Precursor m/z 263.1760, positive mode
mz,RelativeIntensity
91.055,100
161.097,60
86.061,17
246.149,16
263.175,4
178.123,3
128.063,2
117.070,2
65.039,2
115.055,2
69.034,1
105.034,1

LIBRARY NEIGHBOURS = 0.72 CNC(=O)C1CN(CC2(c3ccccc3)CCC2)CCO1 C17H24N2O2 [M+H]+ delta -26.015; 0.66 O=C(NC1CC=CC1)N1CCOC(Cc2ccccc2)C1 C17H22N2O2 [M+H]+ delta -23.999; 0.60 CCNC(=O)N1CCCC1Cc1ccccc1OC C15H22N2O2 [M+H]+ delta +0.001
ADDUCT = [M+H]+
NEUTRAL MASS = 262.1681
CANDIDATE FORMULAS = C15H22N2O2 (+2.3 ppm), C13H27O3P (-4.0 ppm), C14H27ClO2 (-4.7 ppm), C8H19FN8O (+8.2 ppm); 7 CHNOPSFCl formulas within 10 ppm
FORMULA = C15H22N2O2
DIAGNOSTIC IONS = 91.055 = benzyl/tropylium
SMILES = NCCCC(=O)NC(c1ccccc1)C1CCCO1
NAME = 4-amino-N-[(oxolan-2-yl)(phenyl)methyl]butanamide
INSTRUMENT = Bruker timsTOF Pro 2
COLLISION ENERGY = stepped 20/40/60 eV
CCS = 168.1
